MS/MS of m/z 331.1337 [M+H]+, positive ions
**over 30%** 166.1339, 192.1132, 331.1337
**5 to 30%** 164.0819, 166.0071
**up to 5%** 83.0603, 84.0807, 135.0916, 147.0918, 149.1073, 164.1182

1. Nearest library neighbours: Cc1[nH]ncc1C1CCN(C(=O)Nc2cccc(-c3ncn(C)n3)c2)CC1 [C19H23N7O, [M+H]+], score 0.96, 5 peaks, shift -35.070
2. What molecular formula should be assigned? C15H18N6OS
3. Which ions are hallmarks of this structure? 84.0807 = tetrahydropyridinium (piperidine type)
4. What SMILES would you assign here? Cc1nsc(NC(=O)N2CCC(c3cnn(C)c3)CC2)c1C#N
5. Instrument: Orbitrap ID-X
6. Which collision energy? 20% (normalized)
